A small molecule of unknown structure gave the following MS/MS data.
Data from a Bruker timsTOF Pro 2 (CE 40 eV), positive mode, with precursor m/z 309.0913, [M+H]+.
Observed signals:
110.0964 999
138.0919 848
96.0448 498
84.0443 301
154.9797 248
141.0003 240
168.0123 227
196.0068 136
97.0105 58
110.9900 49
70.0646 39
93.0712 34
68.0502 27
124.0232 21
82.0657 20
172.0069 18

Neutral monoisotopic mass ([M+H]+): 309.0913 - 1.0073 = 308.0840 Da
Candidates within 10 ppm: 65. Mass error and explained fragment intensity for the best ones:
C13H14FN4O2P +0.6 ppm, 97%
C14H16N2O4S +3.1 ppm, 99%
C9H17ClN6O2S +5.8 ppm, 99%
Result: C14H16N2O4S (+3.1 ppm, RDBE 8). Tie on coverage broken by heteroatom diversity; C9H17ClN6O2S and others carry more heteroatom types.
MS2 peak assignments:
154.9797 C6H3O3S+, loss of C8H14N2O
138.0919 C8H12NO+, loss of C6H5NO3S
110.0964 C7H12N+, loss of C7H5NO4S
96.0448 C5H6NO+, loss of C9H11NO3S
84.0443 C4H6NO+, loss of C10H11NO3S
Identified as CC1CC1N1CC(NC(=O)c2ccc(C(=O)O)s2)CC1=O (molecular formula C14H16N2O4S).
